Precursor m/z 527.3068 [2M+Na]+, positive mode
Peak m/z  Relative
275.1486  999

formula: C12H20N4O2
fragments: 275.1486 C12H20N4NaO2+
rdbe: 5
instrument: Bruker timsTOF Pro 2
collision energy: 20 eV
ccs: 221.7
